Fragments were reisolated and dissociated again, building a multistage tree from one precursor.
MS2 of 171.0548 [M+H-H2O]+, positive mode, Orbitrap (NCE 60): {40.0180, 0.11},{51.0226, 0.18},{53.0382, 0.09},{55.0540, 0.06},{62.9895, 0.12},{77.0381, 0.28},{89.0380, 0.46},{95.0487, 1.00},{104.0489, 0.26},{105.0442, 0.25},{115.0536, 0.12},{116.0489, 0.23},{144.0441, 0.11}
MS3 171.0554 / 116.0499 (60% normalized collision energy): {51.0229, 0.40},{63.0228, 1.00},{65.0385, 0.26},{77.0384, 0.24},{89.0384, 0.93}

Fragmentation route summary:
C10H7N2O+, minus C2HNO gives C8H6N+
- Candidate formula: C10H8N2O2
- SMILES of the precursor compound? O=C(O)c1cn[nH]c1-c1ccccc1
